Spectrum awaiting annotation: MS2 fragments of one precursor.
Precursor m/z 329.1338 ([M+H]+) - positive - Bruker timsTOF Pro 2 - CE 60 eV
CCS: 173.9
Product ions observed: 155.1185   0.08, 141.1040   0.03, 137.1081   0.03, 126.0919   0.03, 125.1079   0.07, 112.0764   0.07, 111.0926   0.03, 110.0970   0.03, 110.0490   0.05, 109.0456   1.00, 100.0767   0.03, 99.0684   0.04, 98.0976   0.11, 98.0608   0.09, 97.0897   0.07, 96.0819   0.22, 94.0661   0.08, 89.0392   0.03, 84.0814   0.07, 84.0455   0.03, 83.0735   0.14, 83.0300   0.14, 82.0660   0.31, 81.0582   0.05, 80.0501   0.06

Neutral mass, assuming [M+H]+: 329.1338 - 1.0073 = 328.1265 Da.
Of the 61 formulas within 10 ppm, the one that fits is C15H21FN2O3S (+2.5 ppm, RDBE 6).
Assigned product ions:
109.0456 C7H6F+, loss of C8H16N2O3S; fluorobenzyl
98.0976 C6H12N+, loss of C9H10FNO3S
96.0819 C6H10N+, loss of C9H12FNO3S
83.0735 C5H9N+, loss of C10H13FNO3S
82.0660 C5H8N+, loss of C10H14FNO3S
Which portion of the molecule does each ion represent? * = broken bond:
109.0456 *c1cc(F)ccc1C
98.0976 *C1CCN(C)CC1*
96.0819 *C1CCN(C)CC1*
The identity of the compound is Cc1ccc(F)cc1S(=O)(=O)N1CCOC2CCN(C)CC21, formula C15H21FN2O3S.
